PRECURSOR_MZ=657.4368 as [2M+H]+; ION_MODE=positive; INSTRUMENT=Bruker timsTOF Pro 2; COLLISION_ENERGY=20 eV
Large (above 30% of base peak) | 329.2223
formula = C20H28N2O2
fragments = 329.2223 C20H29N2O2+
